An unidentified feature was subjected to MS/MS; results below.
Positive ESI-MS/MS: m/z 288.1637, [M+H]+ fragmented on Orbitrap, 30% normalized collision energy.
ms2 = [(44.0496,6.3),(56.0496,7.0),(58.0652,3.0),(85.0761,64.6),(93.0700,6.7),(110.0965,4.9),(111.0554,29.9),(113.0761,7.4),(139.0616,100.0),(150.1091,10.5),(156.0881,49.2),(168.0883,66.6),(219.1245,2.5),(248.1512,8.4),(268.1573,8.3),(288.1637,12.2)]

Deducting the [M+H]+ adduct from the precursor gives 288.1637 - 1.0073 = 287.1564 Da.
My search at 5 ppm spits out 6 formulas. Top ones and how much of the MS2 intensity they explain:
C14H23ClFN3 -0.1 ppm, 29%
C9H20F3N5O2 -1.7 ppm, 24%
C12H19F2N5O +2.3 ppm, 97%
The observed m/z 139.0616 matches C5H7N4O+, which is contained in C12H19F2N5O and absent from C14H23ClFN3.
C12H19F2N5O explains the most fragment signal, so it is taken as the formula (+2.3 ppm, 5 rings plus double bonds).
Annotated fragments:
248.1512 C12H18N5O+, loss of F2H2
168.0883 C6H10N5O+, loss of C6H10F2
156.0881 C5H10N5O+, loss of C7H10F2
150.1091 C7H14F2N+, loss of C5H6N4O
139.0616 C5H7N4O+, loss of C7H13F2N
111.0554 C5H7N2O+, loss of C7H13F2N3
85.0761 C4H9N2+, loss of C8H11F2N3O
Putative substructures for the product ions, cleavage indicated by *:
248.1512 *C1(*)CCCCC1CNC(=O)Nc1nnn(C)c1C
168.0883 *CNC(=O)Nc1nnn(C)c1C
156.0881 *NC(=O)Nc1nnn(C)c1C
150.1091 *NCC1CCCCC1(F)F
Thus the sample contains 1-[(2,2-difluorocyclohexyl)methyl]-3-(1,5-dimethyl-1H-1,2,3-triazol-4-yl)urea (C12H19F2N5O), drawn as Cc1c(NC(=O)NCC2CCCCC2(F)F)nnn1C.
